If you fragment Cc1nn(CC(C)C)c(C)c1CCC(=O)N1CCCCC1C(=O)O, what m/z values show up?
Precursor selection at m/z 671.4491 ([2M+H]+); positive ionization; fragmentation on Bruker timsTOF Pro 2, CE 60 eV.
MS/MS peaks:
97.0762 ... 2, 130.0837 ... 7, 165.1379 ... 44, 207.1490 ... 17, 225.1599 ... 100, 336.2278 ... 68
Collision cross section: 252.4
